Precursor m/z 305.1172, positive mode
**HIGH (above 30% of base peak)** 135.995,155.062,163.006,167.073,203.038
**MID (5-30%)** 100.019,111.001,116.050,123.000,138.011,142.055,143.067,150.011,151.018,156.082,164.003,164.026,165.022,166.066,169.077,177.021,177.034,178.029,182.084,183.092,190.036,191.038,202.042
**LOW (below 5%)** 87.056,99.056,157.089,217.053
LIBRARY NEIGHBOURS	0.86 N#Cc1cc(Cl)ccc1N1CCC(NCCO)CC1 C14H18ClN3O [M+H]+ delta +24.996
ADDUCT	[M+H]+
FORMULA	C15H17ClN4O
FRAGMENTS	203.038 C11H8ClN2+, 183.092 C12H11N2+, 167.073 C12H9N+, 165.022 C8H6ClN2+, 163.006 C8H4ClN2+, 138.011 C7H5ClN+, 135.995 C7H3ClN+, 100.019 C7H2N+
GROUPS	aniline nitrogen; nitrile; urea; benzene ring; piperidine; aryl chloride
SMILES	N#Cc1cc(Cl)ccc1N1CCCC(N2CCNC2=O)C1
INSTRUMENT	Bruker timsTOF Pro 2
COLLISION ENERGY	60 eV
